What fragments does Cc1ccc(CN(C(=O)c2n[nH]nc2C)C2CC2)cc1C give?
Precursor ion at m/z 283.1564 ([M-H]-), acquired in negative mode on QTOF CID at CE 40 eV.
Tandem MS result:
High [above 30% of base peak]	65.998, 92.050, 94.065, 108.032, 109.027 [C4H3N3O-], 121.040
Mid [5-30%]	81.021, 96.044 [C5H6NO-], 122.071, 130.067 [C9H8N-], 131.086 [C10H11-], 144.082 [C10H10N-], 149.048 [C6H5N4O-], 156.083 [C11H10N-], 159.081 [C11H11O-], 170.097 [C12H12N-], 198.092, 227.107 [C13H13N3O-], 228.114 [C13H14N3O-], 283.156 [C16H19N4O-]
